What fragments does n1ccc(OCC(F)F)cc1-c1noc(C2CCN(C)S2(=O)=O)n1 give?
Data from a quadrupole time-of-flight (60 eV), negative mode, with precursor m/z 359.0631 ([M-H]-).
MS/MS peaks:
strong (>30%): 119.0253
medium (5-30%): 186.0306 119.0284 118.0309 143.0232 188.0472
Ion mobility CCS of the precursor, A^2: 184.6
